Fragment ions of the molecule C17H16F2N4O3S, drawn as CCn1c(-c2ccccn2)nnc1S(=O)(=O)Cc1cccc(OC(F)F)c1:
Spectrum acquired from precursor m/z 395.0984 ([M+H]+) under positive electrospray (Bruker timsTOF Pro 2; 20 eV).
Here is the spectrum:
395.0995 999 C17H17F2N4O3S+
331.1376 522
311.1309 448
157.0464 236 C8H7F2O+
263.1299 128
235.0986 95
303.1062 89
283.0998 70
375.0929 58 C17H16FN4O3S+
367.0679 49 C15H13F2N4O3S+
261.0845 42
133.0763 29
CCS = 175.8
